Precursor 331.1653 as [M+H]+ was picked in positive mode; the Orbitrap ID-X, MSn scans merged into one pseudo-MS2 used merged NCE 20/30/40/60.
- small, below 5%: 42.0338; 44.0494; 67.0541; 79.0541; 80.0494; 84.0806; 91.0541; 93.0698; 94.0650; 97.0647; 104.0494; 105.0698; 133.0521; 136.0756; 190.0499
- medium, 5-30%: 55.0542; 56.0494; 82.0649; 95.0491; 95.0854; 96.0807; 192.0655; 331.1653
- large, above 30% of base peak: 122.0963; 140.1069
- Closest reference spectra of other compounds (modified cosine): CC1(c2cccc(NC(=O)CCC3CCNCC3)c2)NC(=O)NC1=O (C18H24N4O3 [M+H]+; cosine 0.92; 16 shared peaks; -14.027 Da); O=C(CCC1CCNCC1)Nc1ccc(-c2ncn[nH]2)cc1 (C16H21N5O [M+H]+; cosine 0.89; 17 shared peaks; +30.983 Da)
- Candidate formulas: C9H24FN6O4P (-0.1 ppm), C18H22N2O4 (+0.2 ppm), C10H24ClFN6O3 (-0.7 ppm), C11H19F5N6 (-3.4 ppm), C14H29F2O2PS (-4.2 ppm); 24 CHNOPSFCl formulas within 5 ppm
- What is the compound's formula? C18H22N2O4
- Ion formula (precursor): C18H23N2O4+
- Major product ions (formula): 192.0655 C10H10NO3+; 140.1069 C8H14NO+; 122.0963 C8H12N+; 96.0807 C6H10N+; 56.0494 C3H6N+
- Identify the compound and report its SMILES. COC(=O)c1cc2cc(NC(=O)CCC3CCNCC3)ccc2o1
